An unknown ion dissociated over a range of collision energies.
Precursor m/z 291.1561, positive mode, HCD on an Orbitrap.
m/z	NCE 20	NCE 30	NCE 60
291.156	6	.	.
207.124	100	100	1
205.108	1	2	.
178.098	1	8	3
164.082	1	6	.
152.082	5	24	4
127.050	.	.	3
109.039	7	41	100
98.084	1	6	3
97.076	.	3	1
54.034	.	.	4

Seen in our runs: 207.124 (C10H15N4O+) tops the low-energy scan, 109.039 (C5H5N2O+) tops the high-energy scan.
Which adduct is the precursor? [M+H]+. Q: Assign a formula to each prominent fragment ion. 207.124 C10H15N4O+, 152.082 C7H10N3O+, 109.039 C5H5N2O+. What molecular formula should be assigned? C13H18N6O2. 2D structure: Cc1nc(CN2CCN(C(=O)c3ccnn3C)CC2)no1.
